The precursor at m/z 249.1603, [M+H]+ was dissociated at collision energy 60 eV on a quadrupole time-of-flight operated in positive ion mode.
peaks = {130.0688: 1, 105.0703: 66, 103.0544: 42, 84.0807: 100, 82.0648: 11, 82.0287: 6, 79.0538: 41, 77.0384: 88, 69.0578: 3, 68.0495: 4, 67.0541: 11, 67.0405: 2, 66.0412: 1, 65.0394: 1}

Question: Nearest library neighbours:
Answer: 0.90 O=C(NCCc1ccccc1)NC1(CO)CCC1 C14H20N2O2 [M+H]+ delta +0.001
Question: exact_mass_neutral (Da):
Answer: 248.1525
Question: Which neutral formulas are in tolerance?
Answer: C14H20N2O2 (+2.2 ppm), C11H21FN2O3 (-2.4 ppm), C12H25O3P (-4.5 ppm), C7H17FN8O (+8.4 ppm); 7 CHNOPSFCl formulas within 10 ppm
Question: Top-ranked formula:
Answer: C14H20N2O2
Question: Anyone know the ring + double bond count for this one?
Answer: 6
Question: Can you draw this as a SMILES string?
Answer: O=C(NCCc1ccccc1)N1CCCC(O)C1
